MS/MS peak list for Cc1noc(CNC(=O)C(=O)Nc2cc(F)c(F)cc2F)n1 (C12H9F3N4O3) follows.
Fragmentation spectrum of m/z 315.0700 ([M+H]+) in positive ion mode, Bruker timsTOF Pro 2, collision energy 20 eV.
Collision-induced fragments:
MAJOR (> 30 %):
140.046	315.070	148.037
MODERATE (5–30 %):
114.067	83.025	174.016	124.051
MINOR (≤ 5 %):
85.040	231.039	146.021	97.040
